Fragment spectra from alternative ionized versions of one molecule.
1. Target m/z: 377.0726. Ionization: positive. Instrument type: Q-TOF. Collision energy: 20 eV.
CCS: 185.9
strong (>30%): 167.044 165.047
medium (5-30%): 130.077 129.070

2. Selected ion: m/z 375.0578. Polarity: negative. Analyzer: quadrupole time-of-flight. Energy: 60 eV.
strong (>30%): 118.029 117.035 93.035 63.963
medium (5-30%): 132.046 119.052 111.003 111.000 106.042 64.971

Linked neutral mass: 376.0653 from 377.0726 as [M+H]+; 376.0651 from 375.0578 as [M-H]-
- Suggest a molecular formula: C18H17ClN2O3S
- Which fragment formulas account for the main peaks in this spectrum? from the [M+H]+ precursor, 165.047 C10H10Cl+, 130.077 C10H10+, 129.070 C10H9+
- Top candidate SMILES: S(=O)(=O)(Cc1noc2ccccc12)NC(c1ccc(Cl)cc1)C1CC1
